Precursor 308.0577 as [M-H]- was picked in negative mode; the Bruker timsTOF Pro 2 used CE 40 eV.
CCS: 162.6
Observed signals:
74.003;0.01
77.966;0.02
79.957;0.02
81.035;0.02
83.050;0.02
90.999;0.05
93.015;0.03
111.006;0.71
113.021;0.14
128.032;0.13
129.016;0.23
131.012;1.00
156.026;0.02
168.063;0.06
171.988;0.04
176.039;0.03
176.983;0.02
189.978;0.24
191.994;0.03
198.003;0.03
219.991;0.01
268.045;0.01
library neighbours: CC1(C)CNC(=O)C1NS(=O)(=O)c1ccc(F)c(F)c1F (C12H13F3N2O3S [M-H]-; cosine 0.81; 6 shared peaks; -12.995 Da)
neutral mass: 309.0646
candidate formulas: C12H14F3NO3S (+1.1 ppm), C18H12FNOS (+8.5 ppm), C10H13F6NOS (+9.0 ppm), C14H13ClFN3O2 (-9.9 ppm); 61 CHNOPSFCl formulas within 10 ppm
formula: C12H14F3NO3S
smiles: O=S(=O)(NCC1CCCC1O)c1c(F)cc(F)cc1F
name: 2,4,6-trifluoro-N-{[(1R,2S)-2-hydroxycyclopentyl]methyl}benzene-1-sulfonamide
